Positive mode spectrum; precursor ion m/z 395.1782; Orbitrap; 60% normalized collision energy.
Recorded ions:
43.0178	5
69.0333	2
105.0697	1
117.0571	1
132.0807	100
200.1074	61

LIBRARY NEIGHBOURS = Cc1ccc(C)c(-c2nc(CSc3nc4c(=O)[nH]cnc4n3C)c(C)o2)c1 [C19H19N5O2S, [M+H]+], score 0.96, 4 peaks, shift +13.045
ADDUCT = [M+H]+
NEUTRAL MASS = 394.1715
CANDIDATE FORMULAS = C11H27FN4O10 (-0.5 ppm), C23H26N2O2S (-1.5 ppm), C18H29F3N2S2 (-3.8 ppm); 53 CHNOPSFCl formulas within 5 ppm
FORMULA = C23H26N2O2S
PRECURSOR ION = C23H27N2O2S+
SMILES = CCc1ccc(-c2nc(CSCC(=O)NCCc3ccccc3)c(C)o2)cc1
NAME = iCRT3
